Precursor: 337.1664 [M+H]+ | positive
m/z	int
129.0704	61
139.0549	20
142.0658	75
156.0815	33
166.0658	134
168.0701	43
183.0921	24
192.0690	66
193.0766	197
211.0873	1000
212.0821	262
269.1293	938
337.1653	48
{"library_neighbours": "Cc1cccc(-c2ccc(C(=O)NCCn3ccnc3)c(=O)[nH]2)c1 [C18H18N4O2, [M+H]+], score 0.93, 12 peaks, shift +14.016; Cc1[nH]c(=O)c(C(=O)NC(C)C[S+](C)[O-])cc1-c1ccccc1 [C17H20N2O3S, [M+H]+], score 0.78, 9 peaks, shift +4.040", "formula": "C19H20N4O2", "fragments": "269.1293 C16H17N2O2+; 211.0873 C13H11N2O+; 193.0766 C13H9N2+; 166.0658 C12H8N+; 142.0658 C10H8N+", "smiles": "Cc1cccc(-c2ccc(C(=O)NC(C)Cn3ccnc3)c(=O)[nH]2)c1", "instrument": "Bruker timsTOF Pro 2", "collision_energy": "stepped 20/40/60 eV", "ccs": "189.3"}
